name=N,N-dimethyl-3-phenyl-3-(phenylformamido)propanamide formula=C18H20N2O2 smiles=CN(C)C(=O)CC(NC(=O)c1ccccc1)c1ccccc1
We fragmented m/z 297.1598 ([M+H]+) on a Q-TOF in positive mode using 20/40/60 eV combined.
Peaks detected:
72.0459 18
77.0399 30
103.0554 31
105.0345 91
131.0502 65
176.1081 13
210.0920 100
252.1026 46
